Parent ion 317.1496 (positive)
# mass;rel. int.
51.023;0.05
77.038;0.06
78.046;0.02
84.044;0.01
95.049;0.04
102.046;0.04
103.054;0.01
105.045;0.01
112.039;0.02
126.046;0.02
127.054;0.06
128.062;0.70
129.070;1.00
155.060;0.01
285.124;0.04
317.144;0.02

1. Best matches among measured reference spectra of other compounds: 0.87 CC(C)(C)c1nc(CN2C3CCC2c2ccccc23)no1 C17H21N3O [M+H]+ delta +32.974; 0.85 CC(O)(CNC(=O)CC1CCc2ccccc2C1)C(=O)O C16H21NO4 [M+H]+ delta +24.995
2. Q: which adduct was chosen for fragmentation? [M+H]+
3. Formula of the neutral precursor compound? C17H20N2O4
4. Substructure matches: amide, imide, methoxy, benzene ring
5. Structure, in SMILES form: COC1(CNC(=O)CN2C(=O)CCC2=O)Cc2ccccc2C1
6. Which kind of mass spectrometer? Orbitrap ID-X, MSn scans merged into one pseudo-MS2
7. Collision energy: NCE 15/20/40/60 merged
